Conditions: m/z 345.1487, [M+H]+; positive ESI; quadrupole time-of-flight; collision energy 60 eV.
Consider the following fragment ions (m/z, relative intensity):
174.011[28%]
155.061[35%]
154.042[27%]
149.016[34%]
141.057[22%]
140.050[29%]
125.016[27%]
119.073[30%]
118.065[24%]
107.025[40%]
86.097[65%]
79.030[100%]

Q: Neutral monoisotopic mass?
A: 344.1404
Q: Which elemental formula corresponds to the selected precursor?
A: C18H22ClN4O+
Q: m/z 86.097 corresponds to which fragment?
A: C5H12N+
Q: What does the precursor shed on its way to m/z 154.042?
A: C10H13N3O
Q: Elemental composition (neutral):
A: C18H21ClN4O
Q: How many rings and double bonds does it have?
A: 10
Q: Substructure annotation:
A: tertiary amine, aniline nitrogen, nitrile, benzene ring, piperidine, aryl chloride
Q: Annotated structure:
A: Cc1nc(C#N)c(NCC(c2ccccc2Cl)N2CCCCC2)o1
